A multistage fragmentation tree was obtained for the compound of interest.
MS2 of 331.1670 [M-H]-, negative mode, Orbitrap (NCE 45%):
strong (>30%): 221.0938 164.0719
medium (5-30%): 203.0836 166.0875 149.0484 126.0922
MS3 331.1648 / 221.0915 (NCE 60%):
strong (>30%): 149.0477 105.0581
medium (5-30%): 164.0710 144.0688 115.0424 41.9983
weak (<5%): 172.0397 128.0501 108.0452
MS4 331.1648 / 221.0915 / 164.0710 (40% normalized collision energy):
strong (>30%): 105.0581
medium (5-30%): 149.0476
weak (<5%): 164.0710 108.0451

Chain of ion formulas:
C18H23N2O4-, minus C7H10O gives C11H13N2O3-, minus C2H3NO gives C9H10NO2-
formula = C18H24N2O4
smiles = COC(=O)c1ccc(NC(=O)CNC(=O)C2CCCCC2)c(C)c1
